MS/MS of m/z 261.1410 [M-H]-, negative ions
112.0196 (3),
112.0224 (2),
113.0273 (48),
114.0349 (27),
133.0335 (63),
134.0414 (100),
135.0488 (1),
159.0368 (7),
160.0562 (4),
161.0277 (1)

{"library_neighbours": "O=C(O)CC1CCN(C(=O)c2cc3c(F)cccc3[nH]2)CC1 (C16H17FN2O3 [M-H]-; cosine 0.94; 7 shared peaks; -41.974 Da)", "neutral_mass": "262.1481", "candidate_formulas": "C15H19FN2O (+0.5 ppm), C17H23Cl (-2.1 ppm), C12H20F2N2O2 (-3.8 ppm); 10 CHNOPSFCl formulas within 10 ppm", "formula": "C15H19FN2O", "fragments": "159.0368 C9H4FN2-; 134.0414 C8H5FN-; 133.0335 C8H4FN-; 114.0349 C8H4N-; 113.0273 C8H3N-; 112.0196 C8H2N-", "smiles": "CC(NC(=O)c1c[nH]c2cc(F)ccc12)C(C)(C)C", "instrument": "Bruker timsTOF Pro 2", "collision_energy": "60 eV", "ccs": "165.6"}
